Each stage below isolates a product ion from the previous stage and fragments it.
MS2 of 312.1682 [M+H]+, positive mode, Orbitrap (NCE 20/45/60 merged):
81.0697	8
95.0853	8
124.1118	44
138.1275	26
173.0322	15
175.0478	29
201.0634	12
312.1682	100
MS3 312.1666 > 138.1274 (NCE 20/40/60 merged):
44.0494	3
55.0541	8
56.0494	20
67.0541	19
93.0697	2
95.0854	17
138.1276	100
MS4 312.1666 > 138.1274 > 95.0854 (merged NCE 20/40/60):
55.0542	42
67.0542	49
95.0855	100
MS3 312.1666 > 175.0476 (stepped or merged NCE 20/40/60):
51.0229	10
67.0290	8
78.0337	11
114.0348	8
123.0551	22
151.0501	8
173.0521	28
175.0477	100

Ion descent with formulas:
C16H21F3N3+ -(C7H5F3N2)-> C9H16N+ -(C2H5N)-> C7H11+
C16H21F3N3+ -(C9H15N)-> C7H6F3N2+
Q: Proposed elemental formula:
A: C16H20F3N3
Q: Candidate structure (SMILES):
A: FC(F)(F)c1cc(N2CC(N3CC4CCCC4C3)C2)ccn1
